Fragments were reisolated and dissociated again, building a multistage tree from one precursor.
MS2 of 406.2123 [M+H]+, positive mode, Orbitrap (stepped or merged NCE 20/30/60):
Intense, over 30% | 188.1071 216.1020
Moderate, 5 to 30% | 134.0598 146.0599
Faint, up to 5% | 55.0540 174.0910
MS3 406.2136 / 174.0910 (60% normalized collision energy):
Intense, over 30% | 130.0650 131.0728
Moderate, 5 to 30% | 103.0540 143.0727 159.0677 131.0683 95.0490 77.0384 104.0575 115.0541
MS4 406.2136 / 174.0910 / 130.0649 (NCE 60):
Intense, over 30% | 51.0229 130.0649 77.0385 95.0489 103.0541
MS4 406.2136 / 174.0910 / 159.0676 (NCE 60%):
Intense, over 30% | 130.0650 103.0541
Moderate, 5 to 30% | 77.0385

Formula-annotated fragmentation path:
C24H28N3O3+, minus C13H16N2O2 gives C11H12NO+, minus C2H4O gives C9H8N+
C24H28N3O3+, minus C13H16N2O2 gives C11H12NO+, minus CH3 gives C10H9NO+
{"formula": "C24H27N3O3", "class": "Organic acids and derivatives > Carboxylic acids and derivatives", "smiles": "COc1ccc2[nH]cc(CCNC(=O)C(C(C)C)N3Cc4ccccc4C3=O)c2c1", "name": "EiM08-27874"}
